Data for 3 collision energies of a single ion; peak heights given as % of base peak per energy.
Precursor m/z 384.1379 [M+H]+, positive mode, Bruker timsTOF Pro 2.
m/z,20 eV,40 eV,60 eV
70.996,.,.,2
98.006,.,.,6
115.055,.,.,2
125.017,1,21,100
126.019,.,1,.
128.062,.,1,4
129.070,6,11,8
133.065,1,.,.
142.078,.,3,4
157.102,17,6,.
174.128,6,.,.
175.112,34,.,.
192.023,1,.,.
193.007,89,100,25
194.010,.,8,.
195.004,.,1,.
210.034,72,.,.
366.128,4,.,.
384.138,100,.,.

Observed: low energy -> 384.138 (C20H22N3O3S+) base peak; high energy -> 125.017 (C5H5N2S+) base peak.
1. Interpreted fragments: 193.007 C8H5N2O2S+, 175.112 C12H15O+, 157.102 C12H13+, 129.070 C10H9+, 125.017 C5H5N2S+
2. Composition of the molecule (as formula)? C20H21N3O3S
3. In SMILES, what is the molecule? CCC1(CNC(=O)c2cnc3scc(C)n3c2=O)OCCc2ccccc21
